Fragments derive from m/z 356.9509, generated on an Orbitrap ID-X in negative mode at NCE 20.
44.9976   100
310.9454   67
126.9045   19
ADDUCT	[M+HCOO]-
FORMULA	C8H10ClIN2O
PRECURSOR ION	C9H11ClIN2O3-
FRAGMENTS	310.9454 C8H9ClIN2O-, 126.9045 I-
DIAGNOSTIC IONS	126.9045 = iodide
RDBE	4
SMILES	CC(CO)Nc1cc(I)c(Cl)cn1
